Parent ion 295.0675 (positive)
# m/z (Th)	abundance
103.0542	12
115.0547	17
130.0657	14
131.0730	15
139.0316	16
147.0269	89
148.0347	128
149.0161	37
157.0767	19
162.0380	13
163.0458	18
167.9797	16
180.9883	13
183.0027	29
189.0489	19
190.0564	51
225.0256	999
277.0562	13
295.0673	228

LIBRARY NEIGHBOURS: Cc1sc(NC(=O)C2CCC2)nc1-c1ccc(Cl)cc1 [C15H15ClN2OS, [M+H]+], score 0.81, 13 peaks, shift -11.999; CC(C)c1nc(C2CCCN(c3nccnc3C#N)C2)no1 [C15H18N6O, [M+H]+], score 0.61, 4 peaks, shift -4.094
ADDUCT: [M+H]+
NEUTRAL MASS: 294.0594
FORMULA: C14H15ClN2OS
NAME: N-[4-(4-chlorophenyl)-5-methyl-1,3-thiazol-2-yl]-2-methylpropanamide
SMILES: Cc1sc(NC(=O)C(C)C)nc1-c1ccc(Cl)cc1
INSTRUMENT: Bruker timsTOF Pro 2
COLLISION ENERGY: 20/40/60 eV combined
CCS: 171.8
